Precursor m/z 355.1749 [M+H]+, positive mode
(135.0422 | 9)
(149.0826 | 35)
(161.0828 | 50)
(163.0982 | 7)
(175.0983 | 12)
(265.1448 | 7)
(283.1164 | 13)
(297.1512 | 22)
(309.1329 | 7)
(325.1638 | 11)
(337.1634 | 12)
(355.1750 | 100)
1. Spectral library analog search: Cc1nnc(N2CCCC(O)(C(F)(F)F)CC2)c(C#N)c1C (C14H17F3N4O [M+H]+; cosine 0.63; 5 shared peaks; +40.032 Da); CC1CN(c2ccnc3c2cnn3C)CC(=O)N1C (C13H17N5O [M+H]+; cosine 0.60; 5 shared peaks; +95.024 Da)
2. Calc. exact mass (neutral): 354.1667
3. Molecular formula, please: C17H21F3N4O
4. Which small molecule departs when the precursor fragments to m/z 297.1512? F2H4O
5. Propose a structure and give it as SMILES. Cc1nnc(N2CCC(C(F)(F)F)C3(CCOCC3)C2)c(C#N)c1C
6. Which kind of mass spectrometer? Bruker timsTOF Pro 2
7. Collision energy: 40 eV
8. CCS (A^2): 174.9
